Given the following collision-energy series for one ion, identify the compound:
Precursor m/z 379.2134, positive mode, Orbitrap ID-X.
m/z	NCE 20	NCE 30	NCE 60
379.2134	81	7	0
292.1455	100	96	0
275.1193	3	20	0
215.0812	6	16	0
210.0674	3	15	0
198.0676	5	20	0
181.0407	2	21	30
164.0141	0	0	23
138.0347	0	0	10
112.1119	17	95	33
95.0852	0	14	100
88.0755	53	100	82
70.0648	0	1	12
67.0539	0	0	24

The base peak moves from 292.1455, C15H19FN3O2+, at the lowest energy to 95.0852, C7H11+, at the highest.
- Ionization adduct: [M+H]+
- Fragment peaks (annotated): 292.1455 C15H19FN3O2+, 275.1193 C15H16FN2O2+, 210.0674 C9H9FN3O2+, 198.0676 C8H9FN3O2+, 181.0407 C8H6FN2O2+, 164.0141 C8H3FNO2+, 138.0347 C7H5FNO+, 112.1119 C7H14N+
- Composition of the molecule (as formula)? C19H27FN4O3
- Molecular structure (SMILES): O1CCN(C2(CNC(=O)Nc3cc(C(N)=O)ccc3F)CCCCC2)CC1
